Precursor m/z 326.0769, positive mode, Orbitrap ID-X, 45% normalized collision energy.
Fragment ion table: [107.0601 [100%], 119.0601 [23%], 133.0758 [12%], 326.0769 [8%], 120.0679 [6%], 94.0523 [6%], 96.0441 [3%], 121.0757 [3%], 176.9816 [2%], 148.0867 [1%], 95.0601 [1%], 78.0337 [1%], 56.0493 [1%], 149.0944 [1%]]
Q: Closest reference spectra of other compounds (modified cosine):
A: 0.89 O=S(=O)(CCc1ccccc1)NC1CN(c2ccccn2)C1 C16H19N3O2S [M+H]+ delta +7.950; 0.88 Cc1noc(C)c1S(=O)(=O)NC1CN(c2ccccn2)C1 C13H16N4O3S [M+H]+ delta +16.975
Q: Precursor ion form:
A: [M+H]+
Q: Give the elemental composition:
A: C14H13F2N3O2S
Q: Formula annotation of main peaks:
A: 133.0758 C8H9N2+; 119.0601 C7H7N2+; 107.0601 C6H7N2+
Q: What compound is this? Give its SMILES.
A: O=S(=O)(NC1CN(c2ccccn2)C1)c1cc(F)cc(F)c1
